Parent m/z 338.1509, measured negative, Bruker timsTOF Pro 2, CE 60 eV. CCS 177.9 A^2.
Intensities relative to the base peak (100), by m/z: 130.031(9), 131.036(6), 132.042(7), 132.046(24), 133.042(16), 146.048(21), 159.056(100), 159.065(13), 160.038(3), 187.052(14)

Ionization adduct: [M-H]-
Determine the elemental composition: C19H21N3O3
Inferred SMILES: CCCOc1ccccc1NC(=O)Cn1c(C)cc(C)c(C#N)c1=O
Assigned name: 2-(3-cyano-4,6-dimethyl-2-oxo-1,2-dihydropyridin-1-yl)-N-(2-propoxyphenyl)acetamide
